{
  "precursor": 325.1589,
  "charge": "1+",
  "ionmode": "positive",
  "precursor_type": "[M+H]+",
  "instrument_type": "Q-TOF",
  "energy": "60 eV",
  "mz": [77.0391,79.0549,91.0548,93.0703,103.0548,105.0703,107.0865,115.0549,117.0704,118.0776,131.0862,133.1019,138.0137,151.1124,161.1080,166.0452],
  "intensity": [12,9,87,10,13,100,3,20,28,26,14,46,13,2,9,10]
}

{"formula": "C16H24N2O3S", "groups": "amide, sulfonamide, benzene ring", "smiles": "C=CCNC(=O)CCNS(=O)(=O)c1ccc(C(C)(C)C)cc1", "name": "3-(4-tert-butylbenzenesulfonamido)-N-(prop-2-en-1-yl)propanamide"}
